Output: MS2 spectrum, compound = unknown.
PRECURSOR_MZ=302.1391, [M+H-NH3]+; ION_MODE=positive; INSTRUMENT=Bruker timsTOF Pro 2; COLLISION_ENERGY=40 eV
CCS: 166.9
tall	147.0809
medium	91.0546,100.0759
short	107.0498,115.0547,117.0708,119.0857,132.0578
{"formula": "C17H22N2O4", "smiles": "C(=O)(C1CCc2ccc(OC)cc21)N1CCOC(C)C1C(N)=O"}
